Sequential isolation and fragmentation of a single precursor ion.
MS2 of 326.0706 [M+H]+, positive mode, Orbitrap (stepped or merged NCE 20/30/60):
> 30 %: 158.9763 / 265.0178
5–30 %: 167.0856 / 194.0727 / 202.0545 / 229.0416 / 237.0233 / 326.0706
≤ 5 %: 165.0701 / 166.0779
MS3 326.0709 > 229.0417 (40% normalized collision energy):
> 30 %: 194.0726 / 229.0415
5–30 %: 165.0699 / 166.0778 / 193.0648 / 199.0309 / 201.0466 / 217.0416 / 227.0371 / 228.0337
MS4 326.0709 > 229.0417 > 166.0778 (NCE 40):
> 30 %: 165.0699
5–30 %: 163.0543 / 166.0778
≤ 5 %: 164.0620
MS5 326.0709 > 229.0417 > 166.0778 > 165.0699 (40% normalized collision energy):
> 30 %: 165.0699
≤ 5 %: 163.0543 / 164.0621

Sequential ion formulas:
C16H18Cl2NO2+ -(C2H8ClNO)-> C14H10ClO+
Q: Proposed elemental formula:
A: C16H17Cl2NO2
Q: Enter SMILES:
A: OCCNCc1cccc(OCc2ccc(Cl)cc2Cl)c1
